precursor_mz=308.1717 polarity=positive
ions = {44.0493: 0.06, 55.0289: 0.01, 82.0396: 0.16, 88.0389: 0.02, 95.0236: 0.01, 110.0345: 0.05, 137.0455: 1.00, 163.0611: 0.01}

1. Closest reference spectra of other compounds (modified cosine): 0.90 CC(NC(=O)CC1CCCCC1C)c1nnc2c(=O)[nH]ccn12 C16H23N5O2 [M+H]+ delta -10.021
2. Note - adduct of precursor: [M+H]+
3. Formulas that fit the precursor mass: C14H21N5O3 (-0.1 ppm), C14H29NO2S2 (+1.5 ppm), C11H22FN5O4 (-3.8 ppm), C9H21F4N5O2 (+4.2 ppm); 7 CHNOPSFCl formulas within 5 ppm
4. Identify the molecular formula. C14H21N5O3
5. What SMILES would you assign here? CC(C)CC(C)OC(=O)NC(C)c1nnc2c(=O)[nH]ccn12
6. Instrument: Orbitrap ID-X
7. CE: NCE 60%
